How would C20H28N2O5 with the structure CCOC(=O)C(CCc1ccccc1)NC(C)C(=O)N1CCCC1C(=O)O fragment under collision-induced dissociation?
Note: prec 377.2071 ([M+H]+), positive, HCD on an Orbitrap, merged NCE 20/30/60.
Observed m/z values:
strong (>30%): 234.149 [C14H20NO2+] 117.070 [C9H9+] 91.054 [C7H7+]
medium (5-30%): 130.086 [C6H12NO2+] 160.112 [C11H14N+] 56.049 [C3H6N+] 303.171 [C17H23N2O3+] 102.055 [C4H8NO2+] 377.208 [C20H29N2O5+] 134.097 [C9H12N+] 44.049 [C2H6N+] 45.033 [C2H5O+]
weak (<5%): 73.065 [C4H9O+] 70.065 [C4H8N+] 116.071 [C5H10NO2+]
